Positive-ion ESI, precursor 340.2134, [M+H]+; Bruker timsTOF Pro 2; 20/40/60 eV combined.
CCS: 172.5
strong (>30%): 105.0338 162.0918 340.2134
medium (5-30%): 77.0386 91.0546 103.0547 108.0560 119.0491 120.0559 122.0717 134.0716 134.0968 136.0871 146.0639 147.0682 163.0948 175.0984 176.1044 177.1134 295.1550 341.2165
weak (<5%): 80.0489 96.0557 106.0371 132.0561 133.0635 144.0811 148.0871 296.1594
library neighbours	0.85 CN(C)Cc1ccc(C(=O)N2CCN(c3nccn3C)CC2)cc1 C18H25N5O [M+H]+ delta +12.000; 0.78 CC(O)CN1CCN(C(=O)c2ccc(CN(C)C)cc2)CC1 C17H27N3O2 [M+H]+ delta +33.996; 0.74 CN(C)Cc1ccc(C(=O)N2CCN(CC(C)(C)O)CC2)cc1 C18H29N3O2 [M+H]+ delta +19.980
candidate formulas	C19H25N5O (+0.6 ppm), C18H29NO5 (+4.6 ppm), C13H27F2N5O3 (-6.1 ppm); 22 CHNOPSFCl formulas within 10 ppm
formula	C19H25N5O
fragments	175.0984 C9H11N4+; 162.0918 C10H12NO+; 105.0338 C7H5O+
diagnostic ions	105.0338 = benzoyl, 91.0546 = benzyl/tropylium, 77.0386 = phenyl
groups	amide, tertiary amine, benzene ring
smiles	N1(C(=O)c2ccc(CN(C)C)cc2)CCCN(c2cccnn2)CC1
name	dimethyl({4-[4-(pyridazin-3-yl)-1,4-diazepane-1-carbonyl]phenyl}methyl)amine
